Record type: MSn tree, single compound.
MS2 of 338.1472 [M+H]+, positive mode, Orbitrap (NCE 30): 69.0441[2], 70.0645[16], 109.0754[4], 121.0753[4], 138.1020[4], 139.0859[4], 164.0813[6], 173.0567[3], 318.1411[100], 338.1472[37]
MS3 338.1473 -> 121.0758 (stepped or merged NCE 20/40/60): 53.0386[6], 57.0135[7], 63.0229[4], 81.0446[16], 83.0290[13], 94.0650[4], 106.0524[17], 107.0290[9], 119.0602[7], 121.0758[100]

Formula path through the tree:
C17H19F3N3O+ -(C10H10F3NO)-> C7H9N2+
{"formula": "C17H18F3N3O", "smiles": "c1(CCC(=O)N2CC(Cn3ccnc3)C2)ccc(C(F)(F)F)cc1"}
